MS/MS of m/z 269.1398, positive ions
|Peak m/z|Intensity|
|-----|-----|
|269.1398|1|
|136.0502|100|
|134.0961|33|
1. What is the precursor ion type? [M+H]+
2. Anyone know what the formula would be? C15H16N4O
3. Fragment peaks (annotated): 136.0502 C6H6N3O+; 134.0961 C9H12N+
4. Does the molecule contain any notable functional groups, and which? urea; benzene ring; pyrimidine
5. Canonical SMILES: Cc1ccc2c(c1)CCN2C(=O)Nc1cnc(C)nc1
6. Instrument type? Orbitrap ID-X
7. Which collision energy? NCE 30
